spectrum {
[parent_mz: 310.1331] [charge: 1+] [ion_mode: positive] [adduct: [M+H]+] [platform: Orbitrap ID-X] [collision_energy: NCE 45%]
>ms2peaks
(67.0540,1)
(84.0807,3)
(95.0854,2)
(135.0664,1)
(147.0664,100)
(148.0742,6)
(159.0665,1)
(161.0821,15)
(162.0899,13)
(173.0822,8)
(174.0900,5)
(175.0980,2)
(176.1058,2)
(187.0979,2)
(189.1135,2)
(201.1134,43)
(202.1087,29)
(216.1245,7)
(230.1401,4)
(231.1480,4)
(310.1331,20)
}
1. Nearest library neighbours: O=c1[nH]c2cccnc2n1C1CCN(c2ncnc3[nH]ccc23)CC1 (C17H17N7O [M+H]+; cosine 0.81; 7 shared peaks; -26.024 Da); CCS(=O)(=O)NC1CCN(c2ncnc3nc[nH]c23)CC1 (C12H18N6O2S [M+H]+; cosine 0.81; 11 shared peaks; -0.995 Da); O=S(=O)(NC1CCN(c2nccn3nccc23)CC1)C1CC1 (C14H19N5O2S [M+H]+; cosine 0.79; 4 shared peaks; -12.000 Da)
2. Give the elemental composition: C13H19N5O2S
3. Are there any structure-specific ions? 84.0807 = tetrahydropyridinium (piperidine type)
4. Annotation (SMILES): CN(C1CCN(c2ncnc3[nH]ccc23)CC1)S(C)(=O)=O
